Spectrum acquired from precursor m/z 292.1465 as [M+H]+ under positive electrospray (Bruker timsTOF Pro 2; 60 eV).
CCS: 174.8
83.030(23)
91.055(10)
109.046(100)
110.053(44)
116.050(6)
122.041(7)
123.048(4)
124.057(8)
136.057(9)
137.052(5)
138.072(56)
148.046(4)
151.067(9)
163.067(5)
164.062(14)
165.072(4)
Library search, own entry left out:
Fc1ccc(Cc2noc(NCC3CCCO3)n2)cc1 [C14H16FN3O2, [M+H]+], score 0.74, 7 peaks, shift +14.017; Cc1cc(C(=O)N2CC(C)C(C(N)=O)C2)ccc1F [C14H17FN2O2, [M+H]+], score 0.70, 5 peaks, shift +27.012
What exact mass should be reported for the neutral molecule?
291.1383
Assigned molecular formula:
C15H18FN3O2
Parent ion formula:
C15H19FN3O2+
Main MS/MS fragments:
138.072 C8H9FN+, 110.053 C7H7F+, 109.046 C7H6F+
Which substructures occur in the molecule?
aniline nitrogen, benzene ring, aryl fluoride
Structure, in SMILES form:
Cc1cc(F)cc(NCc2noc(C3CCOCC3)n2)c1
